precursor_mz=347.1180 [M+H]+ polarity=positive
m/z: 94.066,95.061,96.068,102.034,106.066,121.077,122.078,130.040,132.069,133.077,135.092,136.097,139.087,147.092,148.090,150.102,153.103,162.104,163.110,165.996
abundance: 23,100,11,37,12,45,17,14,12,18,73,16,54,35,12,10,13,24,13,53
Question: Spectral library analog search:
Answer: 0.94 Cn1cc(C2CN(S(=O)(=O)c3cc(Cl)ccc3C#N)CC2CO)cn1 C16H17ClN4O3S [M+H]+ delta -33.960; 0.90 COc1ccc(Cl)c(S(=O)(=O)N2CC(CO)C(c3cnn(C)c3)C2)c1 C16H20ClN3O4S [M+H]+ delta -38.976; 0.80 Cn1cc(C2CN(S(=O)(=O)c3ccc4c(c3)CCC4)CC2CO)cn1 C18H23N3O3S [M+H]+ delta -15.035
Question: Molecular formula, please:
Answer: C16H18N4O3S
Question: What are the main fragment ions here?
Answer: 165.996 C7H4NO2S+; 139.087 C7H11N2O+; 135.092 C8H11N2+; 121.077 C7H9N2+; 95.061 C5H7N2+
Question: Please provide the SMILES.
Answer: Cn1cc(C2CN(S(=O)(=O)c3ccccc3C#N)CC2CO)cn1
Question: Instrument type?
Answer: Bruker timsTOF Pro 2
Question: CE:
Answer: 40 eV
Question: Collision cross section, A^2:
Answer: 177.7
